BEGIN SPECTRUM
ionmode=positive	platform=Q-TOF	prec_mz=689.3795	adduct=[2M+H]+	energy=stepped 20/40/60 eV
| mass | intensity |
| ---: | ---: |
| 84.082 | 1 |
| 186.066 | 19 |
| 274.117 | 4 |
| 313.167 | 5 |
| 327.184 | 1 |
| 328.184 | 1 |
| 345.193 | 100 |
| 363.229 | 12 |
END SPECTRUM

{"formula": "C18H24N4O3", "precursor_ion": "C36H49N8O6+", "smiles": "COCC1CN(C(=O)c2ccc(-n3cncn3)c(C)c2)CC(C)(C)O1", "name": "6-(methoxymethyl)-2,2-dimethyl-4-[3-methyl-4-(1H-1,2,4-triazol-1-yl)benzoyl]morpholine"}
